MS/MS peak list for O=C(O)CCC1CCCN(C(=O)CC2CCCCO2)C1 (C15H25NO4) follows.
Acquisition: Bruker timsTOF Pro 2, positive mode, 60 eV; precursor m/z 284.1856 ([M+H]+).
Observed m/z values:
strong (>30%): 79.0554 96.0808 105.0695
medium (5-30%): 77.0372 91.0556 93.0707
Ion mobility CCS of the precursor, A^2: 164.4
